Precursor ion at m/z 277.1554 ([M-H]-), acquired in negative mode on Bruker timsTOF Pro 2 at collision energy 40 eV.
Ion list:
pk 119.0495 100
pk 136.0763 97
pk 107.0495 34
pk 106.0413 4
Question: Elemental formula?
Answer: C15H22N2O3
Question: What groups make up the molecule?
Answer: phenol; urea; benzene ring
Question: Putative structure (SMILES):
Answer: N(CCc1ccccc1O)C(=O)NC1CCCOCC1
